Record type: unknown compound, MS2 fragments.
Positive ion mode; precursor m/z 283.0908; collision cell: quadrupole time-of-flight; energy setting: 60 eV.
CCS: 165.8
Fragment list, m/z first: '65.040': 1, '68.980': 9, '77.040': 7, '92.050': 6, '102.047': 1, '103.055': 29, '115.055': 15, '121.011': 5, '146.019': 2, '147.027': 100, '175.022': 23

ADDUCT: [M+H]+
FORMULA: C16H14N2OS
SMILES: Cc1ccnc(NC(=O)c2sc3ccccc3c2C)c1
